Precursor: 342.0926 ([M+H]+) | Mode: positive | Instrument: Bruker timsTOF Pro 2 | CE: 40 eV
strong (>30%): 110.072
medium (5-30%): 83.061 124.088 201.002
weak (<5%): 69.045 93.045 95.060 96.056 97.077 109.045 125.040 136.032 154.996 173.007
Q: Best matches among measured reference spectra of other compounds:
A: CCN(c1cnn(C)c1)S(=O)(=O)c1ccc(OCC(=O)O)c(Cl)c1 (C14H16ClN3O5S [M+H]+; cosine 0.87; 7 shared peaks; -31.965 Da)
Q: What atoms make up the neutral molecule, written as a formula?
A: C14H16FN3O4S
Q: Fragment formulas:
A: 201.002 C8H6FO3S+, 110.072 C5H8N3+, 83.061 C4H7N2+
Q: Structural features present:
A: carboxylic acid; sulfonamide; benzene ring; pyrazole; aryl fluoride
Q: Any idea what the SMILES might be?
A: c1c(S(=O)(=O)N(CC)c2cnn(C)c2)cc(C(=O)O)c(C)c1F
